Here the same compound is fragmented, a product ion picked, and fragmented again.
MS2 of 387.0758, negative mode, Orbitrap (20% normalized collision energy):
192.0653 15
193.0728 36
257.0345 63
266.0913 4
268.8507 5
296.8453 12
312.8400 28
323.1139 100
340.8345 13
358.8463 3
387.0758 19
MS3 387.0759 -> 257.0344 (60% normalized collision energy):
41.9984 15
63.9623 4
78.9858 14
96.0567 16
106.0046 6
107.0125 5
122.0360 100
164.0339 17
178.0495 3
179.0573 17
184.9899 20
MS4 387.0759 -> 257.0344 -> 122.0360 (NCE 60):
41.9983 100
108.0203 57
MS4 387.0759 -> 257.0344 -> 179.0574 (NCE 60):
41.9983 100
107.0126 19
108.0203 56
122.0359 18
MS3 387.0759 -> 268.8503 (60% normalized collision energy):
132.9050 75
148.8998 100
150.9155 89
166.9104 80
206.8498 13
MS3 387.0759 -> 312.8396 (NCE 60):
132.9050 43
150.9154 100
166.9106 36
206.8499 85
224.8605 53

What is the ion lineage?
C17H15N4O5S- -(C9H6O)-> C8H9N4O4S- -(CH2O2S)-> C7H7N4O2-
ADDUCT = [M-H]-
FORMULA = C17H16N4O5S
SMILES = Cn1c(=O)c2c(nc(S(C)(=O)=O)n2C)n(CC#Cc2cccc(O)c2)c1=O
